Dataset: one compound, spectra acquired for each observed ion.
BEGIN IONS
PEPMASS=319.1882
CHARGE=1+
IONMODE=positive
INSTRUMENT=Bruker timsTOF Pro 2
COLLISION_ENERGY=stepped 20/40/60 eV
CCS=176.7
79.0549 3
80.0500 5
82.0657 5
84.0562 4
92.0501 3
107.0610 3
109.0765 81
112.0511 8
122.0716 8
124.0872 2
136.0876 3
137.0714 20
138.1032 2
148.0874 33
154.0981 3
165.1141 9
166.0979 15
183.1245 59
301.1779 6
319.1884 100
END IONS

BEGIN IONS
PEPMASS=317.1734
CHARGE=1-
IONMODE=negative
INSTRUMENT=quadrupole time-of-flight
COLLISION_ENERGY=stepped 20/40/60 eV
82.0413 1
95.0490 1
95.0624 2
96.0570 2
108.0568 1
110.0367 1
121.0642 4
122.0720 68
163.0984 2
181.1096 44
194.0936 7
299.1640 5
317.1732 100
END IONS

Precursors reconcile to 318.1809 from 319.1882 as [M+H]+; 318.1807 from 317.1734 as [M-H]-.
formula	C15H22N6O2
fragments	from the [M+H]+ precursor, 183.1245 C8H15N4O+; 166.0979 C8H12N3O+; 148.0874 C8H10N3+; 137.0714 C7H9N2O+; 109.0765 C6H9N2+
smiles	Cc1cc(C)n(CC(=O)NCC2CCC(c3nc(C)n[nH]3)O2)n1
